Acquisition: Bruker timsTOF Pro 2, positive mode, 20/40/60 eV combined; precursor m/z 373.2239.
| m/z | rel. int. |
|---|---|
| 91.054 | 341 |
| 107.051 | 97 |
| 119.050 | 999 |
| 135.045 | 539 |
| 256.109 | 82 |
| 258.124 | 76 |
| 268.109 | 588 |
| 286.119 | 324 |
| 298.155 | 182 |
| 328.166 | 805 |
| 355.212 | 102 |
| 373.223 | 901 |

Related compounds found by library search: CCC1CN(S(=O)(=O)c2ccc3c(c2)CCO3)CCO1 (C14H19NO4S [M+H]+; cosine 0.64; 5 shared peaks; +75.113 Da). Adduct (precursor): [M+H]+. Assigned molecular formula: C20H28N4O3. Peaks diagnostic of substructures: 91.054 = benzyl/tropylium. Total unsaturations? 9. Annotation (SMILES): C1(C)CCOC1c1nn(Cc2cccc(C(=O)N(C)C)c2)c(=O)n1C(C)C.
